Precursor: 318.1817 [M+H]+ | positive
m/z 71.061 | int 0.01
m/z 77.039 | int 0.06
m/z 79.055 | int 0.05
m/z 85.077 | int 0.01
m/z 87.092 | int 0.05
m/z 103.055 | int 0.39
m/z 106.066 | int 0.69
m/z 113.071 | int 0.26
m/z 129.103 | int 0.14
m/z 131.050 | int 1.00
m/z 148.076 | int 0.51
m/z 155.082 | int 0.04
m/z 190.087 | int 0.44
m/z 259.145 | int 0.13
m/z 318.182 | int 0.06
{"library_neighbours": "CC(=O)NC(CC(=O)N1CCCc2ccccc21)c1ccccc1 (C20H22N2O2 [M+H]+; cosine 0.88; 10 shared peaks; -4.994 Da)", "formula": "C17H23N3O3", "smiles": "CC(=O)NC(CC(=O)N1CCN(C(C)=O)CC1)c1ccccc1", "instrument": "Bruker timsTOF Pro 2", "collision_energy": "stepped 20/40/60 eV", "ccs": "177.7"}
